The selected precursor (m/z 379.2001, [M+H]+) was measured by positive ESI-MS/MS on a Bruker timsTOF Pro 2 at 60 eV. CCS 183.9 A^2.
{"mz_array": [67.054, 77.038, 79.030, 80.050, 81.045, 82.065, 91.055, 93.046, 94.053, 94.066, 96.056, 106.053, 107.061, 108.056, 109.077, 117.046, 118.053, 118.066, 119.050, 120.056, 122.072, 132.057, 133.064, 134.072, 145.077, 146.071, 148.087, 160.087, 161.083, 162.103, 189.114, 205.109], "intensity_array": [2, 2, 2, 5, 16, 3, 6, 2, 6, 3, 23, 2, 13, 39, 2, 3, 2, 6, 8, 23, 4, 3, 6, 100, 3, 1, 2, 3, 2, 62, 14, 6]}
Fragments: 189.114 C10H13N4+, 162.103 C9H12N3+, 134.072 C7H8N3+, 120.056 C6H6N3+, 108.056 C5H6N3+, 107.061 C6H7N2+, 96.056 C4H6N3+, 81.045 C4H5N2+
Formula: C19H22N8O
Smiles: Cc1ccc(-c2nnn(CC(=O)NC3CCCN(c4cccnn4)C3)n2)cc1
